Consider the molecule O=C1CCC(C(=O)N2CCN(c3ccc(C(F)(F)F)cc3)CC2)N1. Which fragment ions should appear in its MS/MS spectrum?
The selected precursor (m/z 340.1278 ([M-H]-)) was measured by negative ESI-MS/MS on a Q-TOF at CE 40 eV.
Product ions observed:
peak_mz: [200.069,160.038,180.063,180.066,160.057,82.030,108.049,160.061,153.065,202.059,271.071,153.070]
int: [100,97,87,47,25,19,15,13,7,7,6,5]
ion: ["C10H9F3N-","C7H5F3N-","C10H8F2N-",null,"C10H7FN-","C4H4NO-",null,null,null,null,"C12H10F3N2O2-",null]
